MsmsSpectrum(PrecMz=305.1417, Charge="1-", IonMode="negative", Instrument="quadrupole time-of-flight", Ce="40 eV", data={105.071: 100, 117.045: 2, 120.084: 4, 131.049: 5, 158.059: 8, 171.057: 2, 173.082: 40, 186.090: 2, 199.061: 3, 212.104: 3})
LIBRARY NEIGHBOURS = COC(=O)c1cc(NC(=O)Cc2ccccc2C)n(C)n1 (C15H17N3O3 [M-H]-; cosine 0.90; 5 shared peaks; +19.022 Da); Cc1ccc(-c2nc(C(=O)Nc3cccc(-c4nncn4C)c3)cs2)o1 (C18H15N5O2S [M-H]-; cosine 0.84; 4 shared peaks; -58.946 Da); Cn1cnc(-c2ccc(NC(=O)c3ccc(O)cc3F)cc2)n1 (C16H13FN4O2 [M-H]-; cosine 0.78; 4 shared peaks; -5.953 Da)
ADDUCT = [M-H]-
NEUTRAL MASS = 306.1481
CANDIDATE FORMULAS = C18H18N4O (+3.0 ppm), C11H15FN10 (+8.0 ppm), C16H28Cl2O (-9.0 ppm); 27 CHNOPSFCl formulas within 10 ppm
FORMULA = C18H18N4O
SMILES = Cc1ccccc1CC(=O)Nc1cccc(-c2nncn2C)c1
